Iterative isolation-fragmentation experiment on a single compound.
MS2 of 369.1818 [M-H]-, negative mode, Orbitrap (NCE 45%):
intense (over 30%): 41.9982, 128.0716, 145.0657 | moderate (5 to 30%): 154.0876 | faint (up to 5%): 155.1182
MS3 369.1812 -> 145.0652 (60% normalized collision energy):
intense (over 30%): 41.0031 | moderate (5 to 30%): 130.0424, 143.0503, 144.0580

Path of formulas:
C21H25N2O4- -(C11H16N2O3)-> C10H9O-
- what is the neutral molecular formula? C21H26N2O4
- Suggested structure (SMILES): Cc1cc2occ(C(=O)NC3CC(N(CC(=O)O)CC4CC4)C3)c2cc1C
